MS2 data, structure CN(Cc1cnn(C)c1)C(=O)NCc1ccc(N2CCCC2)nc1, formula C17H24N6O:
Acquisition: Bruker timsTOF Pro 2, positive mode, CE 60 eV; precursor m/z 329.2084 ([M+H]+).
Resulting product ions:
92.050 5
105.045 4
106.066 4
119.061 10
120.069 10
133.040 18
133.077 7
150.067 7
160.100 4
161.108 9
162.067 100
162.116 5
174.067 5
187.074 4
202.098 49
204.114 34
